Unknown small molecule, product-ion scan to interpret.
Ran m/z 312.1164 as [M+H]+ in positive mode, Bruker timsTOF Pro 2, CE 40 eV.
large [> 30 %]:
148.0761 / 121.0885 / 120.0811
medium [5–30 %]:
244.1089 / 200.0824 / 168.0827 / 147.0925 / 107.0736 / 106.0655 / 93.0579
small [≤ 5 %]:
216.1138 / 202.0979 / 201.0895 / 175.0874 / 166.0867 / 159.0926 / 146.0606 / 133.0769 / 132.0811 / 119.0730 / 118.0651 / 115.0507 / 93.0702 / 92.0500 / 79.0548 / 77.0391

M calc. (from [M+H]+): 312.1164 - 1.0073 = 311.1091 Da
Accurate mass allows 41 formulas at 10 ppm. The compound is C14H15F2N3O3 (+3.1 ppm, 8 rings plus double bonds).
Interpretation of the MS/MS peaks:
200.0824 C11H10N3O+, loss of C3H6F2O2
175.0874 C7H12FN2O2+, loss of C7H4FNO
148.0761 C9H10NO+, loss of C5H6F2N2O2
121.0885 C8H11N+, loss of C6H5F2N2O3
120.0811 C8H10N+, loss of C6H6F2N2O3
106.0655 C7H8N+, loss of C7H8F2N2O3
77.0391 C6H5+, loss of C8H11F2N3O3
Which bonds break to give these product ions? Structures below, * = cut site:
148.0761 *C(=O)CCc1cncc(C)c1
121.0885 *CCc1cncc(C)c1
120.0811 *CCc1cncc(C)c1
106.0655 *Cc1cncc(C)c1
The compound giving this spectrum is N-[3-(difluoromethoxy)-5-methyl-1,2-oxazol-4-yl]-3-(5-methylpyridin-3-yl)propanamide, C14H15F2N3O3, SMILES Cc1cncc(CCC(=O)Nc2c(OC(F)F)noc2C)c1.
